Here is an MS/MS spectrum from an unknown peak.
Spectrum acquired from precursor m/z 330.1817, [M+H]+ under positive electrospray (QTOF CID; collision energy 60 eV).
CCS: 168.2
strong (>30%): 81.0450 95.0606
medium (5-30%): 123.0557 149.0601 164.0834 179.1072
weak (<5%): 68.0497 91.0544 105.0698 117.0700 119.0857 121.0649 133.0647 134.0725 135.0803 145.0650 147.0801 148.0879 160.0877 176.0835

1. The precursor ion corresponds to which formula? C18H24N3O3+
2. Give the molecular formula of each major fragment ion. 179.1072 C11H15O2+; 164.0834 C8H10N3O+; 123.0557 C6H7N2O+; 95.0606 C5H7N2+; 81.0450 C4H5N2+
3. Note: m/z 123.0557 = C6H7N2O+
4. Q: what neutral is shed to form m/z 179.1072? C7H9N3O
5. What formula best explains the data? C18H23N3O3
6. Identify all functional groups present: amide, methoxy, benzene ring, imidazole
7. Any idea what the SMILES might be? c1(OC)cc2c(cc1OC)CCN(C(=O)CCc1c[nH]cn1)CC2
